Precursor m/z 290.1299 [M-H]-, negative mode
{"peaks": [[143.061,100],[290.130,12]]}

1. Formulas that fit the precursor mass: C18H17N3O (0.0 ppm), C12H22ClF4N (-1.8 ppm), C15H18FN3O2 (-3.9 ppm), C7H20ClF2N7O (-4.9 ppm); 9 CHNOPSFCl formulas within 5 ppm
2. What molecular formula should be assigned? C18H17N3O
3. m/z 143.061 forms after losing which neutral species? C9H9NO
4. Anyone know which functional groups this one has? amide; benzene ring; pyridine
5. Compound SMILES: O=C(CCCc1ccccn1)Nc1cnc2ccccc2c1
6. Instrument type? Orbitrap ID-X
7. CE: NCE 30%
